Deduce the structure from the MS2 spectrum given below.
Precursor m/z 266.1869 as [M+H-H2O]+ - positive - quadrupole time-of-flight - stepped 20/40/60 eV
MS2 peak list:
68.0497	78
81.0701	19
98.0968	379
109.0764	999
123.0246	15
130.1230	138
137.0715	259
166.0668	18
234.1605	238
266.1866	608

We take [M+H-H2O]+, so the intact neutral weighs 266.1869 + 17.0033 = 283.1902 Da.
10 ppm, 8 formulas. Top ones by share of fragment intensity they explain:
C11H26FN3O4 -1.9 ppm, 24%
C14H25N3O3 +2.1 ppm, 98%
C9H26ClN7O +5.1 ppm, 30%
C8H26N7O2P +5.8 ppm, 40%
Most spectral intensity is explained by C14H25N3O3; it sits at +2.1 ppm with RDBE 4.
Product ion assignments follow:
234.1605 C13H20N3O+, loss of CH4O
137.0715 C7H9N2O+, loss of C7H15NO
130.1230 C7H16NO+, loss of C7H8N2O
109.0764 C6H9N2+, loss of C8H15NO2
98.0968 C6H12N+, loss of C8H12N2O2
68.0497 C4H6N+, loss of C10H18N2O2
Matched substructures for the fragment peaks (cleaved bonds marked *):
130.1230 *CCCCC(*)C(=O)NC
98.0968 *CN1CCCCC1*
Everything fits N-methyl-1-({[(oxolan-3-yl)methyl]carbamoyl}methyl)piperidine-2-carboxamide, C14H25N3O3, SMILES CNC(=O)C1CCCCN1CC(=O)NCC1CCOC1.
